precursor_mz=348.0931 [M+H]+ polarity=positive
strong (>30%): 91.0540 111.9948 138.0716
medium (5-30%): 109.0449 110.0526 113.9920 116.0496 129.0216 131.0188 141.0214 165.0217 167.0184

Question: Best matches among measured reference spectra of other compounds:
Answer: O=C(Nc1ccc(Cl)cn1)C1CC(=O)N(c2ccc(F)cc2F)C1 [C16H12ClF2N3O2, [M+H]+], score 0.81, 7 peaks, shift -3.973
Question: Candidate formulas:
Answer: C16H18N3O2PS (+0.3 ppm), C9H20Cl2FN7S (-1.1 ppm), C12H21ClF2NO4P (-1.9 ppm), C17H15ClFN3O2 (+6.2 ppm), C16H15FN3O3P (+6.7 ppm); 86 CHNOPSFCl formulas within 10 ppm
Question: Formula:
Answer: C17H15ClFN3O2
Question: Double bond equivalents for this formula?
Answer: 11
Question: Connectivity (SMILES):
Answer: Cc1ccc(N2CC(C(=O)Nc3ccc(Cl)cn3)CC2=O)c(F)c1
Question: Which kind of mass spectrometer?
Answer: Bruker timsTOF Pro 2
Question: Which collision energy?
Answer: 60 eV
Question: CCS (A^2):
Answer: 180.3
